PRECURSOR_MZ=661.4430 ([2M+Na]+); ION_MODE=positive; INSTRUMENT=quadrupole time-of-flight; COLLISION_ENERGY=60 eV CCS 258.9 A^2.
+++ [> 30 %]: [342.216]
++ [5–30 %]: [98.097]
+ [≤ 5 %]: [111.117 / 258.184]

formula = C18H29N3O2
smiles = Cc1nc(C2(NC(=O)C(C)CC3CCCC3)CCCCC2)no1
